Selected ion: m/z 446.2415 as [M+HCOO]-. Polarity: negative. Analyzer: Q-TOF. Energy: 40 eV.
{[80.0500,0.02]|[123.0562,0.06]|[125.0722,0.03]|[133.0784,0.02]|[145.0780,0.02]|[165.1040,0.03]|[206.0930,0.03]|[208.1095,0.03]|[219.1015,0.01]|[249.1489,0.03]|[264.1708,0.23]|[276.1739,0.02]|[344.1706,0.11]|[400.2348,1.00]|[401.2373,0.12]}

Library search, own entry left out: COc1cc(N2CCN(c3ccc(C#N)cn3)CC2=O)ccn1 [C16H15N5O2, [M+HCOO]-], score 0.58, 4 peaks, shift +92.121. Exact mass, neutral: 401.2427. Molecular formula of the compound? C21H31N5O3. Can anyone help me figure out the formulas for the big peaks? 400.2348 C21H30N5O3-; 344.1706 C17H22N5O3-; 264.1708 C14H22N3O2-; 208.1095 C10H14N3O2-; 123.0562 C6H7N2O-. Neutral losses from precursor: CH2O2 (formic acid from the adduct) to 400.2348. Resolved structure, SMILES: COCCn1cc(C2C(CNC(=O)c3cccn3C)CC(=O)N2C(C)(C)C)cn1.
